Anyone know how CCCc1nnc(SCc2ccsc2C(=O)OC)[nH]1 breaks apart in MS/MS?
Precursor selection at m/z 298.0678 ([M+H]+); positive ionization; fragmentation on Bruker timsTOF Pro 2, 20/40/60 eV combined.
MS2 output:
HIGH (above 30% of base peak) at m/z 125.0060 [C6H5OS+]; 155.0167 [C7H7O2S+].
MID (5-30%) at m/z 266.0421 [C11H12N3OS2+]; 97.0108 [C5H5S+]; 298.0681 [C12H16N3O2S2+]; 127.0038.
LOW (below 5%) at m/z 157.0136; 268.0382; 205.0313.
